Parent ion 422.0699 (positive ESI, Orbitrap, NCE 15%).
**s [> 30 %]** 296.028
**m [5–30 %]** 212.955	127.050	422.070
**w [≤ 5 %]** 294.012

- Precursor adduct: [M+H]+
- Molecular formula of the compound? C18H20BrN3O4
- Enter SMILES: COc1cnc(OC2CCN(C(=O)c3cc(OC)ccc3Br)CC2)nc1
